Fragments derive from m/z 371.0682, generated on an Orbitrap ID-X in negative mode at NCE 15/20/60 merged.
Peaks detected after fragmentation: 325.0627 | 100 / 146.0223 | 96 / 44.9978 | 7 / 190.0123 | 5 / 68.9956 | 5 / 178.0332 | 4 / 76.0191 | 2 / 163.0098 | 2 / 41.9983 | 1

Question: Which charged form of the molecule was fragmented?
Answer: [M+HCOO]-
Question: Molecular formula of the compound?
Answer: C15H13F3N2OS
Question: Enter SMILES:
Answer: O=C(NCC1(c2ccsc2)CC1)c1ccc(C(F)(F)F)nc1
